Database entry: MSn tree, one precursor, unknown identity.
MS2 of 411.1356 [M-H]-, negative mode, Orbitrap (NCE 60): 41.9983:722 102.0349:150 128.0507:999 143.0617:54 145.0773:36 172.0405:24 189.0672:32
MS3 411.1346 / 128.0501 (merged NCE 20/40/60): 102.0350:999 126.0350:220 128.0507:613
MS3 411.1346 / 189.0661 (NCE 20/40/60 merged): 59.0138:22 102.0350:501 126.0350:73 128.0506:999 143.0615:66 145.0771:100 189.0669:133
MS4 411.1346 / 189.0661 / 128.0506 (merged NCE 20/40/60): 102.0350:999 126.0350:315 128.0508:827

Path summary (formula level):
C25H19N2O4-, minus C16H13NO4 gives C9H6N-
C25H19N2O4-, minus C15H10O2 gives C10H9N2O2-, minus CH3NO2 gives C9H6N-
FORMULA	C25H20N2O4
SMILES	N#Cc1ccc(C(CC(=O)O)NC(=O)OCC2c3ccccc3-c3ccccc32)cc1
